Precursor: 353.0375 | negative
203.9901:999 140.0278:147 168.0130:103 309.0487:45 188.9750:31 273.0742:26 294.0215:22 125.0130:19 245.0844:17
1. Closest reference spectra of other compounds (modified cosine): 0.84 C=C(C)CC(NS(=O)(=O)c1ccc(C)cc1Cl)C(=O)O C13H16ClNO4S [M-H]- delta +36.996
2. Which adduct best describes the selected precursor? [M-H]-
3. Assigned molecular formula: C15H15ClN2O4S
4. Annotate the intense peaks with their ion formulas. 309.0487 C14H14ClN2O2S-, 203.9901 C7H7ClNO2S-, 168.0130 C7H6NO2S-
5. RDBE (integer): 9
6. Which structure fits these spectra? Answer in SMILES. Cc1cccnc1CNS(=O)(=O)c1cc(C)c(Cl)c(C(=O)O)c1
7. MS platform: Bruker timsTOF Pro 2
8. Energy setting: 40 eV
9. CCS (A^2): 233.6
